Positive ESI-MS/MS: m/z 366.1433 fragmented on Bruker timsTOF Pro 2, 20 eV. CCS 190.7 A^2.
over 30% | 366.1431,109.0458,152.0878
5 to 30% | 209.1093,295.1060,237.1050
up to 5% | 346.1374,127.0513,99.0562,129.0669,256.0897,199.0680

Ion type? [M+H]+
Formula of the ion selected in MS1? C18H19F3N3O2+
Peak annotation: 346.1374 C18H18F2N3O2+; 237.1050 C12H14FN2O2+
Which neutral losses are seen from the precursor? FH (hydrogen fluoride) to 346.1374
Molecular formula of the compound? C18H18F3N3O2
Total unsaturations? 10
Functional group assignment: amide; tertiary amine; benzene ring; aryl fluoride
Canonical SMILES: O=C(CNC(=O)CN(C)Cc1ccc(F)cc1)Nc1ccc(F)c(F)c1
